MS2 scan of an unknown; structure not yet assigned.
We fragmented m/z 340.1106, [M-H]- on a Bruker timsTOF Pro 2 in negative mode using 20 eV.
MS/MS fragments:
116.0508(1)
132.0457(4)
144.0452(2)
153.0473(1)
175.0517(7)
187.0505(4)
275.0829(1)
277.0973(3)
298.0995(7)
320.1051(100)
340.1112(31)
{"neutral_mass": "341.1176", "precursor_ion": "C18H15FN3O3-", "fragments": "320.1051 C18H14N3O3-, 298.0995 C16H13FN3O2-, 187.0505 C10H7N2O2-, 175.0517 C9H7N2O2-, 132.0457 C8H6NO-", "formula": "C18H16FN3O3", "smiles": "CC(=O)Nc1cc(C(=O)N2c3ccccc3CC2C(N)=O)ccc1F"}
